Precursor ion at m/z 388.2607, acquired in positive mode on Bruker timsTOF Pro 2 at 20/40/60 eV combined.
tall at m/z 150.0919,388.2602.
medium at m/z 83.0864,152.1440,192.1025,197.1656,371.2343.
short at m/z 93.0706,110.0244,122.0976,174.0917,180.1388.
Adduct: [M+H]+
Formula: C22H33N3O3
Fragments: 371.2343 C22H31N2O3+, 197.1656 C11H21N2O+, 192.1025 C11H14NO2+, 150.0919 C9H12NO+, 83.0864 C6H11+
Neutral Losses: H3N (ammonia) to 371.2343
Groups: amide; piperidine
Name: 2-[2-(3-cyclohexyl-5-methyl-1,2-oxazole-4-carbonyl)-decahydroisoquinolin-6-yl]acetamide
Smiles: C(C(N)=O)C1CCC2CN(C(=O)c3c(C4CCCCC4)noc3C)CCC2C1
